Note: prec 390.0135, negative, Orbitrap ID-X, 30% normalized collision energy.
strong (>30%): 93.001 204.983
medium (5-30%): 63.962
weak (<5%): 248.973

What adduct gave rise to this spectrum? [M-H]-. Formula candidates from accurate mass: C14H12ClF2N3O4S (+0.7 ppm), C7H18Cl2F2N5O3PS (-1.4 ppm), C16H6N7O4P (-2.8 ppm); 100 CHNOPSFCl formulas within 5 ppm. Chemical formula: C14H12ClF2N3O4S. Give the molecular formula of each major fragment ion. 63.962 O2S-. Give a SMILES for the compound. CCS(=O)(=O)c1ncc(Cl)c(C(=O)Nc2ccc(OC(F)F)cc2)n1.
